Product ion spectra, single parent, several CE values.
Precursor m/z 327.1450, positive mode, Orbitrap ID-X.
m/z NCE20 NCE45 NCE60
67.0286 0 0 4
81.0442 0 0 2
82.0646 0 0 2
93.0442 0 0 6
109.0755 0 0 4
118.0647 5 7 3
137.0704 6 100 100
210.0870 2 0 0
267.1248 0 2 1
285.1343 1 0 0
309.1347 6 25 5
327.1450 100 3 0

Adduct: [M+H]+
Formula: C17H18N4O3
Smiles: CC(=O)c1ccc(NC(=O)c2cc(N3CCOCC3)ncn2)cc1
